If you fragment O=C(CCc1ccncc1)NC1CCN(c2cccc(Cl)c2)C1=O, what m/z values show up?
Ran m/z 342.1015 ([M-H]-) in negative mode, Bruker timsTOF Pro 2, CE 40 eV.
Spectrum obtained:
(92.0497 999) C6H6N-,(175.0882 591) C10H11N2O-,(110.0243 281) C5H4NO2-,(159.0931 192) C10H11N2-,(116.0512 150) C8H6N-,(132.0835 150) C9H10N-,(98.0256 103) C4H4NO2-,(160.0762 100) C10H10NO-
